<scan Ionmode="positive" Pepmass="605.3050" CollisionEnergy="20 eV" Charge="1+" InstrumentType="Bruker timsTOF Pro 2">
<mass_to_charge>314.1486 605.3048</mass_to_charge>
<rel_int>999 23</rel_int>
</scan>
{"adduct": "[2M+Na]+", "formula": "C15H21N3O3", "fragments": "314.1486 C15H21N3NaO3+"}
